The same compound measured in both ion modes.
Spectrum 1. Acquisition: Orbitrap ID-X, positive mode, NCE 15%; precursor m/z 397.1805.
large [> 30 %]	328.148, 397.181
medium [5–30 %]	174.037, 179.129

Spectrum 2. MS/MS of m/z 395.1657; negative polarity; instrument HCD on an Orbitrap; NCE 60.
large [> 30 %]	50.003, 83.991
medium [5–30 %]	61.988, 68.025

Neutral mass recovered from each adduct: 396.1732 from 397.1805 as [M+H]+, 396.1730 from 395.1657 as [M-H]-.
1. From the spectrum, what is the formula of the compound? C20H24N6OS
2. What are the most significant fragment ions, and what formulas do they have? from the [M-H]- precursor, 83.991 C3H2NS-, 68.025 C2H2N3-, 50.003 C3N-
3. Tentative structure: O=C(CN1CCC(Cn2ccnn2)CC1)NC(c1ccccc1)c1nccs1
